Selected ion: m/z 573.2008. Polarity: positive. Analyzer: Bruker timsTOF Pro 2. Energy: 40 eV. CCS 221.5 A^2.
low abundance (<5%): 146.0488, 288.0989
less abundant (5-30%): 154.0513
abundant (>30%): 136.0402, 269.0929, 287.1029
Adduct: [2M+H]+
Formula: C15H14N2O4
Smiles: O=C(O)Cc1ccccc1NC(=O)c1coc(C2CC2)n1
